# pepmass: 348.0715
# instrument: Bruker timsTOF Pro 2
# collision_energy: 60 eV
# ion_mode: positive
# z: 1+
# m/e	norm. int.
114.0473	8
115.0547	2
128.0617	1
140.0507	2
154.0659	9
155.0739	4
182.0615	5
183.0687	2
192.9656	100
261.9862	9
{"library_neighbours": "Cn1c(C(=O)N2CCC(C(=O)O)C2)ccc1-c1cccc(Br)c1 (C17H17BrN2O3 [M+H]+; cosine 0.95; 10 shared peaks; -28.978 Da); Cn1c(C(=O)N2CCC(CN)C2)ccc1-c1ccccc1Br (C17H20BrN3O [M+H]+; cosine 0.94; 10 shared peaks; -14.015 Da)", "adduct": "[M+H]+", "formula": "C16H18BrN3O", "smiles": "Cn1c(C(=O)N2CCC(N)C2)ccc1-c1ccc(Br)cc1", "name": "(3R)-1-[5-(4-bromophenyl)-1-methyl-1H-pyrrole-2-carbonyl]pyrrolidin-3-amine"}
